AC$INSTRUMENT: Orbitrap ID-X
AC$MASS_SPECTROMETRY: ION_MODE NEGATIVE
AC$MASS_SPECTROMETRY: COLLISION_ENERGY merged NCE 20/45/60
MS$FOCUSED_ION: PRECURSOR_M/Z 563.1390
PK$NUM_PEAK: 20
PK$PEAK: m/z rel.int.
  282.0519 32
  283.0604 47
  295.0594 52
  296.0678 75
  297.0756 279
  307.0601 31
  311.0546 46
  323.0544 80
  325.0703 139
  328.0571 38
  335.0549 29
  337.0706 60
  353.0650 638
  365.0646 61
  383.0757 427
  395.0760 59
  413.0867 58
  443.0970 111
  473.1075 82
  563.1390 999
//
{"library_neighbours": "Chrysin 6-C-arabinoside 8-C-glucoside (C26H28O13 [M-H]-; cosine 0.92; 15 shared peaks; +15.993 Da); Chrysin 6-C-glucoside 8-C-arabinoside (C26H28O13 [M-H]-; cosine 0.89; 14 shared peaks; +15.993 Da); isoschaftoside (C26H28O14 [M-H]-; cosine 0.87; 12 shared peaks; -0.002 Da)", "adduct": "[M-H]-", "formula": "C26H28O14", "fragments": "443.0970 C22H19O10-, 383.0757 C20H15O8-, 353.0650 C19H13O7-, 325.0703 C18H13O6-, 297.0756 C17H13O5-", "rdbe": "13", "class": "Flavonoid glycosides", "np_class": "Shikimates and Phenylpropanoids / Flavonoids / Flavones", "smiles": "c1(O)c(C2OC(CO)C(O)C(O)C2O)c(O)c(C2OCC(O)C(O)C2O)c2oc(-c3ccc(O)cc3)cc(=O)c12", "name": "Schaftoside", "reported_from": "Passiflora incarnata, Vitex polygama, Vitex lucens, Viola philippica, among others"}
